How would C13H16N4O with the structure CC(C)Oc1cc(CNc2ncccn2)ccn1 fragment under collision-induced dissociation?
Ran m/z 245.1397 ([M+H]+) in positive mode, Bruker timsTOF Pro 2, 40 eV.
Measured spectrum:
m/z: 80.050 96.056 158.072 203.094 96.045 185.083 78.035 186.067 131.062 79.030 160.051 175.099 157.065
Intensity: 100 57 41 10 10 7 5 4 4 4 3 3 2
ion: [C5H6N+] [C4H6N3+] - [C10H11N4O+] [C5H6NO+] [C10H9N4+] [C5H4N+] [C10H8N3O+] [C8H7N2+] [C4H3N2+] - [C9H11N4+] -
